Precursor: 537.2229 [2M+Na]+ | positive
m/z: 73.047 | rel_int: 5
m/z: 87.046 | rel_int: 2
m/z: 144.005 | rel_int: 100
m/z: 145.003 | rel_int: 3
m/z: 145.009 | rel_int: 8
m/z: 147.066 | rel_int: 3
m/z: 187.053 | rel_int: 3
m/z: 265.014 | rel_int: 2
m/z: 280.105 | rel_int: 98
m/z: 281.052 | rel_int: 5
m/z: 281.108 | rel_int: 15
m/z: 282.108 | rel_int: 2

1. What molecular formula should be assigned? C14H15N3O2
2. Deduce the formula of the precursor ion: C28H30N6NaO4+
3. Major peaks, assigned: 280.105 C14H15N3NaO2+; 144.005 C6H3NNaO2+
4. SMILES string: CC1c2cccn2CCN1C(=O)c1cccnc1O
5. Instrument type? Bruker timsTOF Pro 2
6. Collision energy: 60 eV
7. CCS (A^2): 215.0
